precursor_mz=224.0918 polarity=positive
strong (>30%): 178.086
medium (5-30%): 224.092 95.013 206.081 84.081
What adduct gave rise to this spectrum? [M+H]+. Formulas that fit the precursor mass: C11H13NO4 (+0.3 ppm), C6H14ClN5O2 (+4.1 ppm), C8H14FNO5 (-4.8 ppm); 4 CHNOPSFCl formulas within 5 ppm. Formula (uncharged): C11H13NO4. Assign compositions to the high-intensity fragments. 206.081 C11H12NO3+, 178.086 C10H12NO2+, 95.013 C5H3O2+, 84.081 C5H10N+. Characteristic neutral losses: H2O (water) to 206.081; CH2O2 (formic acid (or H2O + CO)) to 178.086. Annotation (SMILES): O=C(O)C1CCCCN1C(=O)c1ccco1. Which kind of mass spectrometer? Orbitrap ID-X. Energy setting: 15% (normalized).
